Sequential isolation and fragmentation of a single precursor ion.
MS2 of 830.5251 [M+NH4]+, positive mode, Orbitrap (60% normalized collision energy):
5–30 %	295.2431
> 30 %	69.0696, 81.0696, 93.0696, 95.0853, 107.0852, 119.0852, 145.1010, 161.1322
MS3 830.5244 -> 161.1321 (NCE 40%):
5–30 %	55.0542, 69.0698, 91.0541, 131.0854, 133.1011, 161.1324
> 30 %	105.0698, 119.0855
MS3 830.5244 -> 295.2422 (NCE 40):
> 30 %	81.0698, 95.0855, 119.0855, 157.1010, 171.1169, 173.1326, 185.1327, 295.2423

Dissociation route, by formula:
C43H76NO14+ -(C31H59NO14)-> C12H17+
C43H76NO14+ -(C21H45NO14)-> C22H31+
{"formula": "C43H72O14", "np_class": "Terpenoids / Triterpenoids", "smiles": "O(C)C1C=C2C(CCC(OC3OC(CO)C(O)C(O)C3O)C2(C)C)C2(C)CCC3(C)C(C(C)C(O)C(C=C(C)C)OC4OC(CO)C(O)C(O)C4O)CCC3(C)C12", "name": "Karaviloside V"}
